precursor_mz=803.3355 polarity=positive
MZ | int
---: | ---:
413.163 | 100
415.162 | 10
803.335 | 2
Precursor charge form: [2M+Na]+. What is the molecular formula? C19H26N4O3S. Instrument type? Bruker timsTOF Pro 2. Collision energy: stepped 20/40/60 eV. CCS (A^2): 275.3.
